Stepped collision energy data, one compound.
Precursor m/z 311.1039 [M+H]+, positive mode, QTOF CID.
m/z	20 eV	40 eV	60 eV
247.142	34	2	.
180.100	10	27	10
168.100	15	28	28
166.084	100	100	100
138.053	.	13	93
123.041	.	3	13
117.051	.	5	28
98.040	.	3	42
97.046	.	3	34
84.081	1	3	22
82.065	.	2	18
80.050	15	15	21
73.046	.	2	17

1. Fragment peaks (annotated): 168.100 C7H13F3N+; 166.084 C7H11F3N+; 138.053 C5H7F3N+; 123.041 C5H6F3+; 117.051 C6H7F2+; 84.081 C5H10N+; 82.065 C5H8N+; 80.050 C5H6N+
2. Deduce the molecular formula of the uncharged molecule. C12H17F3N2O2S
3. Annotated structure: N#CC1(CS(=O)(=O)N2CCCC(CC(F)(F)F)C2)CC1
